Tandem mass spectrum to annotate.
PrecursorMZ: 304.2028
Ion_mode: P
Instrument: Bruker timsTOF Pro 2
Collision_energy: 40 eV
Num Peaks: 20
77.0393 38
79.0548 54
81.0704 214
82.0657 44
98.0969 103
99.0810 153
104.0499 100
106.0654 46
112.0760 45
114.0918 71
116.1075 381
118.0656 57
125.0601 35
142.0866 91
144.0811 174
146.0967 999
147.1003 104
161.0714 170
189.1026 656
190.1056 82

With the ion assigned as [M+H]+, the free molecule has mass 304.2028 - 1.0073 = 303.1955.
Even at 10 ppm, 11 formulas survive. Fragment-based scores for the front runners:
C14H26FN3O3 -1.0 ppm, 36%
C17H25N3O2 +2.8 ppm, 97%
C10H22FN9O +7.9 ppm, 49%
C14H29N3O2S -8.3 ppm, 36%
With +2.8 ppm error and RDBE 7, C17H25N3O2 fits the fragments better than the alternatives.
Annotated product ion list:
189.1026 C11H13N2O+, loss of C6H13NO
161.0714 C9H9N2O+, loss of C8H17NO
146.0967 C10H12N+, loss of C7H14N2O2
144.0811 C10H10N+, loss of C7H16N2O2
116.1075 C6H14NO+, loss of C11H12N2O
104.0499 C7H6N+, loss of C10H20N2O2
99.0810 C6H11O+, loss of C11H15N3O
98.0969 C6H12N+, loss of C11H14N2O2
81.0704 C6H9+, loss of C11H17N3O2
The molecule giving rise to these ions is CC1CCN(C(=O)NC2CCN(c3ccccc3)C2)C1CO (C17H25N3O2).
Some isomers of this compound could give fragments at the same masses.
